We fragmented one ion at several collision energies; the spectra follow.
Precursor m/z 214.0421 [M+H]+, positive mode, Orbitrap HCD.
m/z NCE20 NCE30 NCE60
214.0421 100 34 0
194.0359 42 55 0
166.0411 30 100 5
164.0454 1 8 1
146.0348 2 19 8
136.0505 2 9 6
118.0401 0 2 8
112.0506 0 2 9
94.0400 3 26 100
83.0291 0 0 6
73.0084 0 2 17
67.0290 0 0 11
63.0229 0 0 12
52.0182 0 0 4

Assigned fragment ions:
194.0359 C8H5FN3O2+, 166.0411 C7H5FN3O+, 146.0348 C7H4N3O+
Formula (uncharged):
C8H5F2N3O2
Give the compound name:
7-(difluoromethyl)pyrazolo[1,5-a]pyrimidine-6-carboxylic acid
Assigned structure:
C(F)(F)c1c(C(=O)O)cnc2ccnn12
